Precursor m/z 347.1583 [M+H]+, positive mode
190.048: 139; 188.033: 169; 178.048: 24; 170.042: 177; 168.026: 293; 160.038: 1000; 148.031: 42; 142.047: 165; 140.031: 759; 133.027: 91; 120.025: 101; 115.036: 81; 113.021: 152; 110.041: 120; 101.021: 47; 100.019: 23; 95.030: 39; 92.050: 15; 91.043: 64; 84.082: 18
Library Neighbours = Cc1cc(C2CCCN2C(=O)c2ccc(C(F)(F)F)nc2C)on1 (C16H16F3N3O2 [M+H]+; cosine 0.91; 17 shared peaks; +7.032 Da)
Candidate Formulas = C11H27FN4O3S2 (+0.5 ppm), C16H21F3N2O3 (+1.7 ppm), C14H18N8O3 (+2.4 ppm), C18H28ClFOS (-6.7 ppm); 65 CHNOPSFCl formulas within 10 ppm
Formula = C16H21F3N2O3
Groups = amide; methoxy; pyridine; morpholine; trifluoromethyl
Smiles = COCC1CN(C(=O)c2ccc(C(F)(F)F)nc2C)CC(C)(C)O1
Instrument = Bruker timsTOF Pro 2
Collision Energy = 60 eV
Ccs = 178.9
